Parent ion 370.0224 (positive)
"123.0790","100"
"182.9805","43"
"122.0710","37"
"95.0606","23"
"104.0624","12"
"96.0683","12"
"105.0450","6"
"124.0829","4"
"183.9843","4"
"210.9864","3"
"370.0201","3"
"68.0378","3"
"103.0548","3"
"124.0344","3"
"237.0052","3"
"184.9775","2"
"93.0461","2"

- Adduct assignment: [M+H]+
- What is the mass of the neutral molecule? 369.0147
- Identify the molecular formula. C14H16BrN3O2S
- Write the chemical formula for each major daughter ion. 182.9805 C8H8Br+; 122.0710 C6H8N3+; 104.0624 C8H8+; 96.0683 C5H8N2+; 95.0606 C5H7N2+
- Which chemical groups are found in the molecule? sulfonamide, benzene ring, pyrazole, aryl bromide
- What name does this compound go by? 4-(4-bromo-2,5-dimethylbenzenesulfonyl)-2H,4H,5H,6H,7H-pyrazolo[4,3-b]pyridine
- Report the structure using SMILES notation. Cc1cc(S(=O)(=O)N2CCCc3n[nH]cc32)c(C)cc1Br
- Instrument: Bruker timsTOF Pro 2
- Collision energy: 40 eV
- Collision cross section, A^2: 181.5
